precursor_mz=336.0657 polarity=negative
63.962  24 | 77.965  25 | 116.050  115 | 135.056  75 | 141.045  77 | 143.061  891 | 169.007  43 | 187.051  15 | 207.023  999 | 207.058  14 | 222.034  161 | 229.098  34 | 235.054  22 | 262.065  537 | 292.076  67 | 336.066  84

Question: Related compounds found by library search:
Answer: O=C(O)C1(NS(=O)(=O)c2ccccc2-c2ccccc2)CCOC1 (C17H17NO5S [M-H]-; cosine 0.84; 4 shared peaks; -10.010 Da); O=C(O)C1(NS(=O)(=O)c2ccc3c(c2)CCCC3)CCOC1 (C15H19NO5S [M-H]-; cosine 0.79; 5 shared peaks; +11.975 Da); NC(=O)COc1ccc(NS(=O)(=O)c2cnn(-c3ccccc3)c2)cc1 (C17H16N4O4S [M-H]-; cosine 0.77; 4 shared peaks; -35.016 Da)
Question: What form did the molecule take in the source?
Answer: [M-H]-
Question: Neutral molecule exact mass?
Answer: 337.0732
Question: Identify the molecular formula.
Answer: C14H15N3O5S
Question: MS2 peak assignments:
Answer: 292.076 C13H14N3O3S-; 262.065 C12H12N3O2S-; 222.034 C9H8N3O2S-; 207.023 C9H7N2O2S-; 143.061 C9H7N2-; 141.045 C9H5N2-
Question: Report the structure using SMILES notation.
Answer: O=C(O)C1(NS(=O)(=O)c2cnn(-c3ccccc3)c2)CCOC1
Question: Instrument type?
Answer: Orbitrap ID-X
Question: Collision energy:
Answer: 30% (normalized)
